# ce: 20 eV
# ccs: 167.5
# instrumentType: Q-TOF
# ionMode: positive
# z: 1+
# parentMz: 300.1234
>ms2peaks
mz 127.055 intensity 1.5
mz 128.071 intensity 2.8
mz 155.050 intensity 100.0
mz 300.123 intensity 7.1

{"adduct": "[M+H]+", "neutral_mass": "299.1158", "formula": "C17H17NO4", "rdbe": "10", "smiles": "O=C(O)CC1CN(C(=O)c2ccc3ccccc3c2)CCO1"}
